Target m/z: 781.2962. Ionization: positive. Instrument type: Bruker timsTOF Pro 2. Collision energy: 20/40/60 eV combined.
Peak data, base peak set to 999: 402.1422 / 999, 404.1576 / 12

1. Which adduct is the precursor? [2M+Na]+
2. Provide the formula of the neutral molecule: C21H21N3O4
3. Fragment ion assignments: 402.1422 C21H21N3NaO4+
